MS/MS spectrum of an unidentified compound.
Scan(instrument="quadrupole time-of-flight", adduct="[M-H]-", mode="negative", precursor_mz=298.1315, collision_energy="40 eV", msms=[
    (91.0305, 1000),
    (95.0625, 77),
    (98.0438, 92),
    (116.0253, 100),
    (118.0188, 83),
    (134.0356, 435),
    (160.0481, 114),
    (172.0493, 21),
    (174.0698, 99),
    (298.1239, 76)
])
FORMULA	C15H17N5O2
SMILES	O=C(NC1CCOC1c1nccn1CC)c1cc(C#N)c[nH]1
